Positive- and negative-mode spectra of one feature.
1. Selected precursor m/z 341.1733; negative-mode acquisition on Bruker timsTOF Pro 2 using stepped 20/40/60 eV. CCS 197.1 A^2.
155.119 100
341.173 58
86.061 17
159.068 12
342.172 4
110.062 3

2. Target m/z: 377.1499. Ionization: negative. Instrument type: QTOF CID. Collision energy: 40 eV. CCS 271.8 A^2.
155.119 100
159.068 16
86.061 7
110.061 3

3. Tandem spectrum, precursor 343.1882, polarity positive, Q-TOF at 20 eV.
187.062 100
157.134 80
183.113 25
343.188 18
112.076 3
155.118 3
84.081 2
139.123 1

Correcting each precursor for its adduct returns 342.1806 from 341.1733 as [M-H]-, 342.1805 from 377.1499 as [M+Cl]-, 342.1809 from 343.1882 as [M+H]+.
Question: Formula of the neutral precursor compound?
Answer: C17H22N6O2
Question: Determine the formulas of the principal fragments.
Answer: from the [M+Cl]- precursor, 159.068 C8H7N4-; 155.119 C8H15N2O-; 86.061 C4H8NO-
Question: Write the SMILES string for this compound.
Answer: CCNC(=O)C1CCCN(C(=O)Nc2ccc(-n3cccn3)nc2)C1
